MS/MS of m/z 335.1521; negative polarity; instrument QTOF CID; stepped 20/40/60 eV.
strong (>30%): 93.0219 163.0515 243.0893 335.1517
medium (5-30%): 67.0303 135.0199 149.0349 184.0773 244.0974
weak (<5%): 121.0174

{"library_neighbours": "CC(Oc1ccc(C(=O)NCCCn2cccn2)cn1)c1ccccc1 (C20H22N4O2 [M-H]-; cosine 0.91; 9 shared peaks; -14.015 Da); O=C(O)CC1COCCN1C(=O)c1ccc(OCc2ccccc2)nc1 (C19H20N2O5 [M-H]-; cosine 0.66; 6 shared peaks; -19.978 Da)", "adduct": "[M-H]-", "candidate_formulas": "C19H20N4O2 (+2.2 ppm), C14H20F4N4O (+6.1 ppm), C15H26ClFN2O3 (-6.6 ppm); 43 CHNOPSFCl formulas within 10 ppm", "formula": "C19H20N4O2", "rdbe": "12", "smiles": "O=C(NCCCn1ccnc1)c1ccc(OCc2ccccc2)nc1"}
